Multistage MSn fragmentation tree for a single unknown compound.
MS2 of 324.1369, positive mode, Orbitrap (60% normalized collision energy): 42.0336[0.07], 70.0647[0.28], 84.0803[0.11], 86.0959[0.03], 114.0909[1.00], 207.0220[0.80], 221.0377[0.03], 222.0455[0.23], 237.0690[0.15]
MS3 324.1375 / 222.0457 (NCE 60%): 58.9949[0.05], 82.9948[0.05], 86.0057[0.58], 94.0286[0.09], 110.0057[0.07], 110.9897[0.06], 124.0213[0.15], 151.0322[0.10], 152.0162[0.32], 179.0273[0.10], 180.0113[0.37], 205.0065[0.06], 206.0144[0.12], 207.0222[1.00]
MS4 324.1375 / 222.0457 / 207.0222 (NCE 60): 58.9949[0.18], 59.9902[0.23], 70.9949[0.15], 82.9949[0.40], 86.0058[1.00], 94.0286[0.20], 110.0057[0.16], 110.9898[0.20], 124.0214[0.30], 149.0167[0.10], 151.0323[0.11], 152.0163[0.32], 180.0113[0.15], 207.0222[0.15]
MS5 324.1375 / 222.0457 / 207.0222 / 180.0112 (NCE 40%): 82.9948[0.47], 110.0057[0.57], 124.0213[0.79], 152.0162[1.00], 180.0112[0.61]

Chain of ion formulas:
C15H22N3O3S+, minus C5H12NO gives C10H10N2O2S+, minus CH3 gives C9H7N2O2S+, minus CHN gives C8H6NO2S+
adduct: [M+H]+
formula: C15H21N3O3S
smiles: COc1ccc(OC)c2sc(NCCN3CCOCC3)nc12
